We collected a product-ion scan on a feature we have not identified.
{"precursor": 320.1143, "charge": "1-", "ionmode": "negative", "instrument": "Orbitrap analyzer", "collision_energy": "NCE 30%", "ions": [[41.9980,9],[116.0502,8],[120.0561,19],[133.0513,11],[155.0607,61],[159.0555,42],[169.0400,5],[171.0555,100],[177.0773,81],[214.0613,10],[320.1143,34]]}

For [M-H]- the neutral molecule weighs 320.1143 + 1.0073 = 321.1216.
Within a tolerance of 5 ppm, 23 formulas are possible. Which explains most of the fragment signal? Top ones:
C12H15F4N5O +0.9 ppm, 49%
C17H15N5O2 -3.1 ppm, 100%
C9H17ClFN9O -4.0 ppm, 88%
C10H20N5O5P +4.3 ppm, 40%
Fragments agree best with C17H15N5O2, which has 13 rings plus double bonds and a -3.1 ppm error.
Proposed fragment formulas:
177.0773 C8H9N4O-, loss of C9H5NO
171.0555 C10H7N2O-, loss of C7H7N3O
159.0555 C9H7N2O-, loss of C8H7N3O
155.0607 C10H7N2-, loss of C7H7N3O2
133.0513 C6H5N4-, loss of C11H9NO2
120.0561 C6H6N3-, loss of C11H8N2O2
116.0502 C8H6N-, loss of C9H8N4O2
41.9980 CNO-, loss of C16H14N4O; cyanate
Bond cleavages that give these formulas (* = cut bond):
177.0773 *NCc1nc(-c2cccn2C)no1
171.0555 *CNC(=O)c1ccc2[nH]ccc2c1
159.0555 *NC(=O)c1ccc2[nH]ccc2c1
116.0502 *c1ccc2[nH]ccc2c1
Confirmed: Cn1cccc1-c1noc(CNC(=O)c2ccc3[nH]ccc3c2)n1 (C17H15N5O2).
